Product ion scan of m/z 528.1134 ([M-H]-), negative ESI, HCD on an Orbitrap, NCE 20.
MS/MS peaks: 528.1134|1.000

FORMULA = C29H24ClN3O3S
